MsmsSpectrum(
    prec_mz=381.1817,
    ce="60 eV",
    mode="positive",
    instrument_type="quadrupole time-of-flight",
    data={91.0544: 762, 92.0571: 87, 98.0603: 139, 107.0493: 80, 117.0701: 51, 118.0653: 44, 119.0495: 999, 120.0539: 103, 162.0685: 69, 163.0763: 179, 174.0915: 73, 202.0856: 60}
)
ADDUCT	[M+H]+
FORMULA	C22H24N2O4
SMILES	O=C(NCCc1ccc2c(c1)OCCO2)c1cccc(CN2CCCC2=O)c1
NAME	N-[2-(2,3-dihydro-1,4-benzodioxin-6-yl)ethyl]-3-[(2-oxopyrrolidin-1-yl)methyl]benzamide
